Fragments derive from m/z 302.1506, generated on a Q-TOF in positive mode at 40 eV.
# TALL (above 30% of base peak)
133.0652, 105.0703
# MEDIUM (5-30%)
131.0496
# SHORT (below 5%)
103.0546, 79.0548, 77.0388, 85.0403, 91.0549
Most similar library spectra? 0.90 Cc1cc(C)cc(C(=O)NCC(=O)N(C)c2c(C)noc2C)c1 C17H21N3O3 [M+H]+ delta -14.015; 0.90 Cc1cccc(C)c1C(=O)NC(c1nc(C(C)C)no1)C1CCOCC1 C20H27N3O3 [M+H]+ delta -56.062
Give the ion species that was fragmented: [M+H]+
What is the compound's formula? C16H19N3O3
The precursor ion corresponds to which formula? C16H20N3O3+
Exercise: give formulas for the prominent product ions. 133.0652 C9H9O+, 131.0496 C9H7O+, 105.0703 C8H9+
Rings/DBs: 9
Groups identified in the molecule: amide; benzene ring
2D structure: Cc1noc(C(C)NC(=O)CC2CCOc3ccccc32)n1
